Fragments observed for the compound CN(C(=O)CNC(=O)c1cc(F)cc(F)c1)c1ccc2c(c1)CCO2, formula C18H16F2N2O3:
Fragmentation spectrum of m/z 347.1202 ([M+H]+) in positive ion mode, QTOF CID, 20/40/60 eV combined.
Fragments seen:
150.092=100.0; 141.016=91.2 C7H3F2O+; 135.069=84.1; 113.021=24.3 C6H3F2+; 170.042=13.0 C8H6F2NO+; 198.037=9.6 C9H6F2NO2+; 106.066=3.8
CCS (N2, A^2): 183.2
